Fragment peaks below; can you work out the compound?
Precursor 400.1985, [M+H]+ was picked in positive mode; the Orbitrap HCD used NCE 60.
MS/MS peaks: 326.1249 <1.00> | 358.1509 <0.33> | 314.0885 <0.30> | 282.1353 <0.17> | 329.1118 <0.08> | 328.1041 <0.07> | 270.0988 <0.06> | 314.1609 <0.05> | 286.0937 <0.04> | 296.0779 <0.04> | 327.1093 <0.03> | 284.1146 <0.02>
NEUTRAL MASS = 399.1907
FORMULA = C20H25N5O4
SMILES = CCC1C(=O)N(C)c2cnc(Nc3ccc(C(=O)O)cc3OC)nc2N1C(C)C
